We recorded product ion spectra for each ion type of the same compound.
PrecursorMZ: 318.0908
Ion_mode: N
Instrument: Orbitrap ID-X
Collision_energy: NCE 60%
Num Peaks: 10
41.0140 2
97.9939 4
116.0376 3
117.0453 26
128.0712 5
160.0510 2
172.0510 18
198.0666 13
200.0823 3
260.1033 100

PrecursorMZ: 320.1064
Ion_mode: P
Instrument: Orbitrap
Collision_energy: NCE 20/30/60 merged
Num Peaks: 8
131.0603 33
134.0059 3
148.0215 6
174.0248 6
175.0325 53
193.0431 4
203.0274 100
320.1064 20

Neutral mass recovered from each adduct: 319.0981 from 318.0908 as [M-H]-; 319.0991 from 320.1064 as [M+H]+.
Assigned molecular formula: C15H17N3O3S
Label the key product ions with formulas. from the [M-H]- precursor, 128.0712 C6H10NO2-; 117.0453 C7H5N2-; 116.0376 C7H4N2-; 97.9939 C3H2N2S-
Write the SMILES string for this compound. O=C(NCC1COCCO1)c1cccc(Nc2nccs2)c1
